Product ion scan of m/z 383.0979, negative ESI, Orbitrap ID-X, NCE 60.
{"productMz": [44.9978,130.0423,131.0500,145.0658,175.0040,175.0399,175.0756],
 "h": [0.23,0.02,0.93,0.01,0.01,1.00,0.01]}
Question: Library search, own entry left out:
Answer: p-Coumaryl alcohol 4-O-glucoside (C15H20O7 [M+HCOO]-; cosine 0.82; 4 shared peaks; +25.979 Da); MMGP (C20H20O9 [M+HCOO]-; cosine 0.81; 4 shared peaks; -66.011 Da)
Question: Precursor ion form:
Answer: [M+HCOO]-
Question: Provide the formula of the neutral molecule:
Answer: C16H18O8
Question: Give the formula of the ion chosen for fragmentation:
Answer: C17H19O10-
Question: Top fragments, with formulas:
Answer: 175.0399 C10H7O3-, 131.0500 C9H7O-, 44.9978 CHO2-
Question: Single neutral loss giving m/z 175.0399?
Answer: C7H12O7
Question: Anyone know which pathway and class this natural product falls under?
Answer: Shikimates and Phenylpropanoids > Coumarins
Question: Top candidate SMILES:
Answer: Cc1cccc2oc(=O)cc(OC3OC(CO)C(O)C(O)C3O)c12
Question: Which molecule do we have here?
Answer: Gerberinside
Question: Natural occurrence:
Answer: Ethulia conyzoides, Gerbera jamesonii, Gerbera delavayi, Ethulia vernonioides
